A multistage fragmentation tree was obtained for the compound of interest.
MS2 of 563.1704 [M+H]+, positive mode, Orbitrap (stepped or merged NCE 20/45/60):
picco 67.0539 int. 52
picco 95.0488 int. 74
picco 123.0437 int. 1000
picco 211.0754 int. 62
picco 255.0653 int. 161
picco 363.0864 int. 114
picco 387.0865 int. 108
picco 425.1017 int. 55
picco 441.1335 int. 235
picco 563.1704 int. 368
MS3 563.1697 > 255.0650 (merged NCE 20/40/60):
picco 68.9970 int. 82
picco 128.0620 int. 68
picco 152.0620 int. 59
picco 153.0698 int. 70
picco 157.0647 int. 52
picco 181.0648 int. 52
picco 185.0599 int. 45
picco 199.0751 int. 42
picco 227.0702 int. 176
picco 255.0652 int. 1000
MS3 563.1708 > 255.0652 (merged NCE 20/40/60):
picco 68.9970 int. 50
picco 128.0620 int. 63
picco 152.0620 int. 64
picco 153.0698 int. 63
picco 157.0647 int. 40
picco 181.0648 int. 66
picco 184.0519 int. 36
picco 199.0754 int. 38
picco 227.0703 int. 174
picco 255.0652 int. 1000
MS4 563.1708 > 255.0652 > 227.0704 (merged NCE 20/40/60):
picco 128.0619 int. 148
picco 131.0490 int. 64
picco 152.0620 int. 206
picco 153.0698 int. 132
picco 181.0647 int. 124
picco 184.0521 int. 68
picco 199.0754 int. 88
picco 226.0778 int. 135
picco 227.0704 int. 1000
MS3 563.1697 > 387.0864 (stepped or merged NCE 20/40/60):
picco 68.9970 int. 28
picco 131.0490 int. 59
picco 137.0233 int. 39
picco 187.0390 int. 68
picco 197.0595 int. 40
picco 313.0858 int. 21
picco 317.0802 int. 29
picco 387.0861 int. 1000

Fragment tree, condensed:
C34H27O8+ -(C19H16O4)-> C15H11O4+ -(CO)-> C14H11O3+
C34H27O8+ -(C11H12O2)-> C23H15O6+
Question: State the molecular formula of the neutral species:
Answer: C34H26O8
Question: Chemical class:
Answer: Phenylpropanoids and polyketides > 2-arylbenzofuran flavonoids
Question: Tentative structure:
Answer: Oc1ccc(C23Oc4cc(O)ccc4C4CC(C)=CC(c5c(O)cc(-c6cc7ccc(O)cc7o6)cc5O2)C43)c(O)c1
Question: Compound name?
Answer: Albanol A
Question: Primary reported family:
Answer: Moraceae
